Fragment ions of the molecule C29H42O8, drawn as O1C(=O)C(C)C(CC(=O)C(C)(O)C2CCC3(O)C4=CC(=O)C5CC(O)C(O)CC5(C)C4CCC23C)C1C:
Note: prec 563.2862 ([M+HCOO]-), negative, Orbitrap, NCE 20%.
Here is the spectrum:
strong (>30%): 517.2783
medium (5-30%): 405.2254 401.1425 269.0439
weak (<5%): 473.2889
